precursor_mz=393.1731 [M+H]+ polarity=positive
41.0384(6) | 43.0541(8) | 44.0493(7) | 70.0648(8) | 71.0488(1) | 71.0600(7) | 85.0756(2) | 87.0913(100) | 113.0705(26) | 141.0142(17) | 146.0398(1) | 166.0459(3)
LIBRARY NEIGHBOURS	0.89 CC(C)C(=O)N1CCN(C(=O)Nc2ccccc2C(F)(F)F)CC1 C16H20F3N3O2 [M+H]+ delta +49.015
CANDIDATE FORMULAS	C19H22F2N4O3 (-0.4 ppm), C23H25N2O2P (+1.2 ppm), C11H24ClF3N8O2 (-1.2 ppm), C21H26ClFN2O2 (-2.2 ppm); 57 CHNOPSFCl formulas within 5 ppm
FORMULA	C19H22F2N4O3
GROUPS	amide; urea; benzene ring; piperazine; aryl fluoride
SMILES	CC(C)C(=O)N1CCN(C(=O)NCc2cc(-c3ccc(F)cc3F)on2)CC1
INSTRUMENT	Orbitrap ID-X
COLLISION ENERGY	NCE 60
